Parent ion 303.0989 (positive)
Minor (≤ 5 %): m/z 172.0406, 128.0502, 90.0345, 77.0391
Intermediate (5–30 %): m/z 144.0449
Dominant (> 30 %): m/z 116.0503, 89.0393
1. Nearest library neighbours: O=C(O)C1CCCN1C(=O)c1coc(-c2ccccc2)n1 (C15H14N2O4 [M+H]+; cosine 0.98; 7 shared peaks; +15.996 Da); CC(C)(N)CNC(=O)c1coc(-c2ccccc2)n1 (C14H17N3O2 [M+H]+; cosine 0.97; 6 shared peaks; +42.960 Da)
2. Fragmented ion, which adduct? [M+H]+
3. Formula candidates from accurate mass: C12H21ClF2O2S (-0.9 ppm), C10H17F3N2O3S (+1.4 ppm), C15H14N2O5 (+4.5 ppm), C10H20FO7P (-4.8 ppm); 53 CHNOPSFCl formulas within 10 ppm
4. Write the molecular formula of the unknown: C15H14N2O5
5. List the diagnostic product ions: 77.0391 = phenyl
6. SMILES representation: O=C(O)C1CN(C(=O)c2coc(-c3ccccc3)n2)CCO1
7. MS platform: Bruker timsTOF Pro 2
8. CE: 60 eV
